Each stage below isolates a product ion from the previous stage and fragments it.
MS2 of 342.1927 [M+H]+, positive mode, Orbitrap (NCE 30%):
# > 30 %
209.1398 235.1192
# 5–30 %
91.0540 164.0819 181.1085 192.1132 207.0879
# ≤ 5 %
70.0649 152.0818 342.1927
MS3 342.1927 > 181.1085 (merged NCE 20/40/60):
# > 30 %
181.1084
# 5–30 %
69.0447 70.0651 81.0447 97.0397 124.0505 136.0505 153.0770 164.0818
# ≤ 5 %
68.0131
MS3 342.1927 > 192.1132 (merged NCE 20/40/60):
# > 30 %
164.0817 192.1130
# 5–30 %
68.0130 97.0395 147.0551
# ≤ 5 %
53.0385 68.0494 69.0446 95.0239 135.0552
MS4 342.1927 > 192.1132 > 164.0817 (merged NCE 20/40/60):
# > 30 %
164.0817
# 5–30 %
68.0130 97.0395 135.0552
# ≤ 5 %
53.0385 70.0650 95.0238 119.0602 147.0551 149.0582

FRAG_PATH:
C18H24N5O2+ -(C10H11NO)-> C8H13N4O+
C18H24N5O2+ -(C8H10N2O)-> C10H14N3O+ -(C2H4)-> C8H10N3O+
1. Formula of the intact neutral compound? C18H23N5O2
2. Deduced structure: c1cccc(CNC(=O)NC2CCN(c3nccnc3OCC)C2)c1
3. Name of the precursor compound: 1-BENZYL-3-[1-(3-ETHOXYPYRAZIN-2-YL)PYRROLIDIN-3-YL]UREA
